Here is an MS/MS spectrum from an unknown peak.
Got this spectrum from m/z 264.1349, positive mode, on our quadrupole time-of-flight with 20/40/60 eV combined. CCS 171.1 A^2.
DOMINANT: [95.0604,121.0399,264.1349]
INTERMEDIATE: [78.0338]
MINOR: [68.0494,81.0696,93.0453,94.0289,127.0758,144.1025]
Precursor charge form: [M+H]+
Molecule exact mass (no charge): 263.1270
Determine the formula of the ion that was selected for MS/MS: C13H18N3O3+
For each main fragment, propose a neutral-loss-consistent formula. 144.1025 C7H14NO2+, 121.0399 C6H5N2O+, 95.0604 C5H7N2+, 78.0338 C5H4N+, 68.0494 C4H6N+
m/z 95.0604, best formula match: C5H7N2+
Which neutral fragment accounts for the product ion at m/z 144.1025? C6H4N2O
Formula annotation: C13H17N3O3
Degrees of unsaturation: 7
What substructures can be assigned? carboxylic acid, urea, pyridine
Structure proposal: O=C(Nc1cccnc1)NC1CCC(C(=O)O)CC1
